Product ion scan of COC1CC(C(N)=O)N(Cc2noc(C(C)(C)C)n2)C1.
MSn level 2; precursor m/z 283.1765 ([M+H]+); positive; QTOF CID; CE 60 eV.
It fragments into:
Intense (> 30 %) | 100.0761 / 95.0608 / 80.0502 / 68.0504
Moderate (5–30 %) | 122.0725 / 105.0452 / 84.0451 / 82.0531
